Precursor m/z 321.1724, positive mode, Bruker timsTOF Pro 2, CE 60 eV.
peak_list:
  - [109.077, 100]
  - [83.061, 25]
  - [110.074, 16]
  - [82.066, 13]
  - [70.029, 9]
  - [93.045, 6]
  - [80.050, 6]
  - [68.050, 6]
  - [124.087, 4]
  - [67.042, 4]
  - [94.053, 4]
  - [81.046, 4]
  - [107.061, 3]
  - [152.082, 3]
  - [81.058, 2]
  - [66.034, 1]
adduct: [M+H]+
formula: C16H21FN4O2
smiles: CC(CNC(=O)NC(C)c1cnn(C)c1)Oc1cccc(F)c1
name: 1-[2-(3-fluorophenoxy)propyl]-3-[1-(1-methyl-1H-pyrazol-4-yl)ethyl]urea
